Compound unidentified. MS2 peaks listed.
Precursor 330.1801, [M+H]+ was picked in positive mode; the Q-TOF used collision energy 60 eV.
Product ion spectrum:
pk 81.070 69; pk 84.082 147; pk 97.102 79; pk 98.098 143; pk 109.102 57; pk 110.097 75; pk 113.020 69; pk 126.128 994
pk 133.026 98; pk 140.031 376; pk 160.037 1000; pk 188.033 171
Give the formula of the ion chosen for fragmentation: C16H23F3N3O+. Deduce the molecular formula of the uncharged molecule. C16H22F3N3O. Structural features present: amide; secondary amine; pyridine; trifluoromethyl. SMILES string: Cc1ncc(C(F)(F)F)cc1C(=O)NC1CCNCC(C)(C)C1.
